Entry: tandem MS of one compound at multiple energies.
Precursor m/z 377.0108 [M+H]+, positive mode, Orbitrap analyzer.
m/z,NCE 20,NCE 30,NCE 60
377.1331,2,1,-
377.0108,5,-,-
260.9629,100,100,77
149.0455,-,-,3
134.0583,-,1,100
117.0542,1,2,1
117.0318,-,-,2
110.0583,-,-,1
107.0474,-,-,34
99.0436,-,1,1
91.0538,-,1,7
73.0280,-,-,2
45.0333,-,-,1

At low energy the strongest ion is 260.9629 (C6H6IN4+), but at high energy 134.0583 (C6H6N4+) outgrows it.
Q: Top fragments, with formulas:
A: 260.9629 C6H6IN4+, 134.0583 C6H6N4+
Q: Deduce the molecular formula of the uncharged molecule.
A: C11H13IN4O3
Q: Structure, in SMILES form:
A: Nc1ncnc2c1c(I)cn2C1CC(O)C(CO)O1
